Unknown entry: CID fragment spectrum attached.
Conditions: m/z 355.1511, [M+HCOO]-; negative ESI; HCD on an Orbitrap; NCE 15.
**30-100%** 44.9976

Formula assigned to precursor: C16H23N2O7-. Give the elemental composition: C15H22N2O5. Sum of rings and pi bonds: 6. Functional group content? ester; amide; alcohol; methoxy; pyrrolidine. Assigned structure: COC(=O)C1CC(O)CN1C(=O)C(c1cc(C)no1)C(C)C.
